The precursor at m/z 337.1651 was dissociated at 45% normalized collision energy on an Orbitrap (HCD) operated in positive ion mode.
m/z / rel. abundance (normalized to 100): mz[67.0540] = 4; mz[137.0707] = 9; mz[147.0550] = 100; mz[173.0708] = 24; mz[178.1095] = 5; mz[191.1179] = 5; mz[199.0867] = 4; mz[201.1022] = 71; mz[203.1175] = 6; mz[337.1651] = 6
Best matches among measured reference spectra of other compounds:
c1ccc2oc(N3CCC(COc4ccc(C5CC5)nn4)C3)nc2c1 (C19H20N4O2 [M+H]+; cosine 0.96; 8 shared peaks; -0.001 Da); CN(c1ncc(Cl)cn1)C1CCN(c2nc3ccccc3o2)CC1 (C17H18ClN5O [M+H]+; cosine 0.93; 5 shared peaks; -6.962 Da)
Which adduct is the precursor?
[M+H]+
Candidate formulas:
C11H24N6O4S (-0.4 ppm), C18H24O6 (+1.6 ppm), C12H17FN10O (+2.2 ppm), C19H20N4O2 (-2.4 ppm), C12H25FN6S2 (+3.6 ppm); 22 CHNOPSFCl formulas within 5 ppm
Formula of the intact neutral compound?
C19H20N4O2
Rings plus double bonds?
12
What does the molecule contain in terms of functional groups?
amide; benzene ring; pyridine; pyrazole
Structure, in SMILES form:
Cc1ccccc1OCC(=O)NCCn1ccc(-c2ccccn2)n1
